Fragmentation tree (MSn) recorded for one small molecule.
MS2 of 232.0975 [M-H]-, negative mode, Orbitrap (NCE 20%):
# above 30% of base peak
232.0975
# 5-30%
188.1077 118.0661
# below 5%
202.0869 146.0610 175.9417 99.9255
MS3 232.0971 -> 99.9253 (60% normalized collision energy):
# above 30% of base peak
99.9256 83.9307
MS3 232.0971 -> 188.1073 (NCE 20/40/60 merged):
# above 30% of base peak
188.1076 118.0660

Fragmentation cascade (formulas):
C13H14NO3- -(CO2)-> C12H14NO-
Formula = C13H15NO3
Smiles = CC(c1ccccc1)N1CC(C(=O)O)CC1=O
Name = 5-oxo-1-(1-phenylethyl)pyrrolidine-3-carboxylic acid
